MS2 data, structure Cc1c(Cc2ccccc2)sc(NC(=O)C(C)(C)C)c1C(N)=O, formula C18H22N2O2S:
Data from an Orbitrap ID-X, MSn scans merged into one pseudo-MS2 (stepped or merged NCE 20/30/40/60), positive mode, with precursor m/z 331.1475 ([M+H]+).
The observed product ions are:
strong (>30%): 314.1208 [C18H20NO2S+] 57.0697 [C4H9+]
medium (5-30%): 230.0635 [C13H12NOS+]
weak (<5%): 258.0582 [C14H12NO2S+] 41.0385 [C3H5+] 91.0541 [C7H7+]
